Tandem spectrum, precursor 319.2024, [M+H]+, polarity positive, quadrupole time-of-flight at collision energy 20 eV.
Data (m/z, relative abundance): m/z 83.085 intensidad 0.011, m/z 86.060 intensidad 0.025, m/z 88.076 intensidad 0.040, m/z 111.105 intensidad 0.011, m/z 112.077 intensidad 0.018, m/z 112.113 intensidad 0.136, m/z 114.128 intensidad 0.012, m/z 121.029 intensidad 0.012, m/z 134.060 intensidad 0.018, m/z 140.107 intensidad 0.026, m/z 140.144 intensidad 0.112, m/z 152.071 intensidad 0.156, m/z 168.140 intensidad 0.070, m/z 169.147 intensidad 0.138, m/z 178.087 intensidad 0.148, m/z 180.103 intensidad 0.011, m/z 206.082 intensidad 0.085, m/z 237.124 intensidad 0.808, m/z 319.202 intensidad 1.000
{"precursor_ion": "C18H27N2O3+", "fragments": "237.124 C12H17N2O3+, 178.087 C10H12NO2+, 169.147 C10H19NO+, 152.071 C8H10NO2+, 112.113 C7H14N+", "formula": "C18H26N2O3", "smiles": "CNC(=O)c1ccc(OC(C)C(=O)N(C)C2CCCCC2)cc1"}
